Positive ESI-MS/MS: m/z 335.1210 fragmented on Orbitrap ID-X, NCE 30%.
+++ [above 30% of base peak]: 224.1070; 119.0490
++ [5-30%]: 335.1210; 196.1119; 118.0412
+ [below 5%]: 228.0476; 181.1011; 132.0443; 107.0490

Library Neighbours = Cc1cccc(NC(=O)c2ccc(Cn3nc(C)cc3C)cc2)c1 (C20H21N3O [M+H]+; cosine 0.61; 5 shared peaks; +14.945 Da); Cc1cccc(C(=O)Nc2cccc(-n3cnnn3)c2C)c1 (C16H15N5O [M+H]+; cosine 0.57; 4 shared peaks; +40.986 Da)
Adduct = [M+H]+
Neutral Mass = 334.1140
Formula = C20H18N2OS
Smiles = Cc1ccc(NC(=O)c2ccc(CSc3ccccn3)cc2)cc1
